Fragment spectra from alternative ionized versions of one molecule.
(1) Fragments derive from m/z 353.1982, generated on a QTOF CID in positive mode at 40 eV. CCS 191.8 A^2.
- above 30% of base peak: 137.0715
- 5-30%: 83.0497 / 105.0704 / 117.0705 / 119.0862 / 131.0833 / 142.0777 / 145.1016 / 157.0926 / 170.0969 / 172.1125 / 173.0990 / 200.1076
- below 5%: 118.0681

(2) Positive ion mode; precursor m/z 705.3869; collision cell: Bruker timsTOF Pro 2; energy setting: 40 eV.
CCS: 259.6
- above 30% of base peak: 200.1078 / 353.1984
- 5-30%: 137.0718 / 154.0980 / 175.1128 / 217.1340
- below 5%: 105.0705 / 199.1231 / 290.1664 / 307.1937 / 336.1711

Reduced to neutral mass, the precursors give 352.1909 from 353.1982 as [M+H]+, 352.1898 from 705.3869 as [2M+H]+.
formula	C20H24N4O2
fragments	from the [2M+H]+ precursor, 353.1984 C20H25N4O2+; 217.1340 C13H17N2O+; 199.1231 C13H15N2+; 175.1128 C12H15O+; 137.0718 C7H9N2O+
smiles	Cc1ccc(C2(c3noc(-c4cc(C(C)C)[nH]n4)n3)CCOCC2)cc1
name	3-[4-(4-methylphenyl)oxan-4-yl]-5-[5-(propan-2-yl)-1H-pyrazol-3-yl]-1,2,4-oxadiazole
